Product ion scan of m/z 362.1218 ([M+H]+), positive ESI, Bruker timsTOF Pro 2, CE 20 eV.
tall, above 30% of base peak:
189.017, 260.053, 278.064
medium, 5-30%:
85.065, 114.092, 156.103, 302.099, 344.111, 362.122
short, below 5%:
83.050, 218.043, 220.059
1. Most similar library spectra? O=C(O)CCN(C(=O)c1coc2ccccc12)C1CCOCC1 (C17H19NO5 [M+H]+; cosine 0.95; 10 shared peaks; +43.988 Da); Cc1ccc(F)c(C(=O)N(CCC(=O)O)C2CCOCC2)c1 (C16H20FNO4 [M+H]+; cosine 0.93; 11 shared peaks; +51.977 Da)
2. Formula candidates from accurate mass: C16H25Cl2N3S (-0.3 ppm), C16H18F3NO5 (+2.3 ppm), C15H22ClFN3O2P (+6.4 ppm), C10H25FN5O2PS2 (-7.2 ppm), C14H17F6NO3 (+9.0 ppm); 90 CHNOPSFCl formulas within 10 ppm
3. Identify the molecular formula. C16H18F3NO5
4. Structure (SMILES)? FC(F)(F)Oc1ccc(C(=O)N(CCC(=O)O)C2CCOCC2)cc1
